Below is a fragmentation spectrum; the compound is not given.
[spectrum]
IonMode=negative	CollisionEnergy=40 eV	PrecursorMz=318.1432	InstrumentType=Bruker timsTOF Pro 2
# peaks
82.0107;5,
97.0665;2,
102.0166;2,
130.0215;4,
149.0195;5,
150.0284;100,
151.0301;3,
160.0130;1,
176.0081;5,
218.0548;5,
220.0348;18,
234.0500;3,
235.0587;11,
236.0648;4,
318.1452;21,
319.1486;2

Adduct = [M-H]-
Formula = C14H20F3N3O2
Smiles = CCC(OC1CCCCC1)C(=O)Nc1cc(C(F)(F)F)n[nH]1
Name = 2-(cyclohexyloxy)-N-[3-(trifluoromethyl)-1H-pyrazol-5-yl]butanamide
